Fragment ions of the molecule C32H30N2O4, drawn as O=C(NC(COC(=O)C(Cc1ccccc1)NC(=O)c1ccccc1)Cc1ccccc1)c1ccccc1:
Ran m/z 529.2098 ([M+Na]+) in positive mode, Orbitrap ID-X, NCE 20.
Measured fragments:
Intense (30-100%) | 292.095 [C16H15NNaO3+] / 529.209 [C32H30N2NaO4+]
Moderate (5-30%) | 260.104 [C16H15NNaO+] / 451.098
